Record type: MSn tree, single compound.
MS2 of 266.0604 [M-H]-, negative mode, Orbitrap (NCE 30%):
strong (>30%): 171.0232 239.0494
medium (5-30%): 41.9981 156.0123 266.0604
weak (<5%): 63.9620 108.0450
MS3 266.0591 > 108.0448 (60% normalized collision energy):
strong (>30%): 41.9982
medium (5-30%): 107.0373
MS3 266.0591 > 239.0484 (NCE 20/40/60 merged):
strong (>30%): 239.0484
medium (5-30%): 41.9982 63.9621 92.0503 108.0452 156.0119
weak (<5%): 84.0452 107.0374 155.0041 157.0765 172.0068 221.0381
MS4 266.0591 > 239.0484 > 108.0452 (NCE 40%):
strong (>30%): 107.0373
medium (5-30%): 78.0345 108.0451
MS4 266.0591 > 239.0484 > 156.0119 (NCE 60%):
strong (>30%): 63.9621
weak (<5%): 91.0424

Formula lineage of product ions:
C11H12N3O3S- -(CHN)-> C10H11N2O3S- -(C4H5NO)-> C6H6NO2S-
Formula: C11H13N3O3S
Smiles: Cc1noc(NS(=O)(=O)c2ccc(N)cc2)c1C
Name: sulfisoxazole
